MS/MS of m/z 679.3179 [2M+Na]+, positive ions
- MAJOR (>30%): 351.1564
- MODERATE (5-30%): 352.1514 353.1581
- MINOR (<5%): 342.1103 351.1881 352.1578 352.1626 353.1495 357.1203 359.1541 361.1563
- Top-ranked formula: C16H20N6O2
- Instrument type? Bruker timsTOF Pro 2
- Which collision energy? stepped 20/40/60 eV
- Collision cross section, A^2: 248.9
